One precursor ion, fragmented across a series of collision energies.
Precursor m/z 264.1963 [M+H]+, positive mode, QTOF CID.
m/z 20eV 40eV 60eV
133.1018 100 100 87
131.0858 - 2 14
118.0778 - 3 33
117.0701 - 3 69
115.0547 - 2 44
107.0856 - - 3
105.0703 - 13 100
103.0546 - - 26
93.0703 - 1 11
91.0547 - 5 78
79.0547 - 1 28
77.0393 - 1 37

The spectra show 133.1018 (C10H13+) as the strongest signal at low energy, with 105.0703 (C8H9+) taking its place at high energy.
- Annotate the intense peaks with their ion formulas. 133.1018 C10H13+; 131.0858 C10H11+; 118.0778 C9H10+; 117.0701 C9H9+; 115.0547 C9H7+; 105.0703 C8H9+; 103.0546 C8H7+; 91.0547 C7H7+
- Suggest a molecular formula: C16H25NO2
- Structure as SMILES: Cc1cc(C)c(CNCC2(O)CCOCC2)c(C)c1
